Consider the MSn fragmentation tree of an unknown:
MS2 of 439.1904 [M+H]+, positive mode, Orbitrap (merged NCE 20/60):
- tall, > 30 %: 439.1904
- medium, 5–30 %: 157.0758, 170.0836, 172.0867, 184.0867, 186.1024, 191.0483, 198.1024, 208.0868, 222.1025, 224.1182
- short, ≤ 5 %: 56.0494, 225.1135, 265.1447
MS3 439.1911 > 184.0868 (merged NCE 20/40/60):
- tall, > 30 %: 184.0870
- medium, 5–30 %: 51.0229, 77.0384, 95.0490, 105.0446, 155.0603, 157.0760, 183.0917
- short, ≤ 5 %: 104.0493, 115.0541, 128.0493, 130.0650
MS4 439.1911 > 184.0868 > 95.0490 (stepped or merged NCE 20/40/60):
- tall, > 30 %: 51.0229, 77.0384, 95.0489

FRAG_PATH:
C22H27N6O2S+ -(C11H17N3O2S)-> C11H10N3+
Empirical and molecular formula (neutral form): C22H26N6O2S. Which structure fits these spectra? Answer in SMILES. CCn1cc(S(=O)(=O)N2CC3CN(c4ccc(-c5ccccc5)nn4)CC3C2)nc1C.
